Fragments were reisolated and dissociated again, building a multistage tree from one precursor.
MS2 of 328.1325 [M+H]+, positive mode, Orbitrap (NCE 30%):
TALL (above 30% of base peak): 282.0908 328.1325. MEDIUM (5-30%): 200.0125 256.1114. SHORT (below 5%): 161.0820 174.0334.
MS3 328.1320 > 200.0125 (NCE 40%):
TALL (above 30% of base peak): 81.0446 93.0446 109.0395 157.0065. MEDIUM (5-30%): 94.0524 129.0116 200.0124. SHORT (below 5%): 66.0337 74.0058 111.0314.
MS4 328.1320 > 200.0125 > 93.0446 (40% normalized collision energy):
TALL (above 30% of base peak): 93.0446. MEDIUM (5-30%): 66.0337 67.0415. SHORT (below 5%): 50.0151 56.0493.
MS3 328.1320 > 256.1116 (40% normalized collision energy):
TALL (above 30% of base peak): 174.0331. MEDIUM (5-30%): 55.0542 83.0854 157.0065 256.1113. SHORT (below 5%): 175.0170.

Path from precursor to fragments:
C14H22N3O4S+ -(C8H16O)-> C6H6N3O3S+ -(CHNO3S)-> C5H5N2+
C14H22N3O4S+ -(C3H4O2)-> C11H18N3O2S+
FORMULA	C14H21N3O4S
SMILES	CCOC(=O)NS(=O)(=O)c1cnccc1NC1CCCCC1
NAME	ethyl [4-(cyclohexylamino)-3-pyridinyl]sulfonylcarbamate
